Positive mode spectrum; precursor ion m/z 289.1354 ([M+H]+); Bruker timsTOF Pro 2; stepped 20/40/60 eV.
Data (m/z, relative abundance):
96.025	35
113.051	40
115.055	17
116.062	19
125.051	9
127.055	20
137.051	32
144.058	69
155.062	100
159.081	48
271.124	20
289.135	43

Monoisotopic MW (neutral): 288.1274
State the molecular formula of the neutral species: C16H17FN2O2
DBE: 9
Which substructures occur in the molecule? alcohol, methoxy, aniline nitrogen, benzene ring, pyridine, pyrrolidine, aryl fluoride
What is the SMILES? COc1cccc(C2CC(O)CN2c2ncccc2F)c1
